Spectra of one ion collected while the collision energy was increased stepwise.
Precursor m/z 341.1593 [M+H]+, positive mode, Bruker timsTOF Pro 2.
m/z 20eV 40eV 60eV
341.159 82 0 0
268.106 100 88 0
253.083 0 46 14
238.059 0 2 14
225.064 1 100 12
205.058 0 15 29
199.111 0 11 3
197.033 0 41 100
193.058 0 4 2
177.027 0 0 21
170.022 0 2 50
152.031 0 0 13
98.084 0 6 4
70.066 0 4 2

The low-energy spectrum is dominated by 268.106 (C13H13F3N3+), the high-energy spectrum by 197.033 (C9H4F3N2+).
{"fragments": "268.106 C13H13F3N3+, 238.059 C11H7F3N3+, 225.064 C11H8F3N2+, 197.033 C9H4F3N2+, 170.022 C8H3F3N+, 152.031 C8H4F2N+", "formula": "C16H19F3N4O", "smiles": "CCNC(=O)CN1CCN(c2ccc(C(F)(F)F)c(C#N)c2)CC1"}
